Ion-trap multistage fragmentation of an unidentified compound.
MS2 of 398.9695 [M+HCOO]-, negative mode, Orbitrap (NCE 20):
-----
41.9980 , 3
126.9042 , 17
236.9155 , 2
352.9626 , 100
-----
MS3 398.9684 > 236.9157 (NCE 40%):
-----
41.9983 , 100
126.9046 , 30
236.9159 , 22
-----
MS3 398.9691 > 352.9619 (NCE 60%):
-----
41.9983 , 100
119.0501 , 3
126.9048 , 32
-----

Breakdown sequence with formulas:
C10H12IN2O7- -(C6H10O5)-> C4H2IN2O2-
C10H12IN2O7- -(CH2O2)-> C9H10IN2O5-
What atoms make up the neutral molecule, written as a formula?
C9H11IN2O5
Name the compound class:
Nucleosides, nucleotides, and analogues > Pyrimidine nucleosides > Pyrimidine 2-deoxyribonucleosides
Annotated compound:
idoxuridine
Best-matching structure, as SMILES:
O=c1[nH]c(=O)n(C2CC(O)C(CO)O2)cc1I
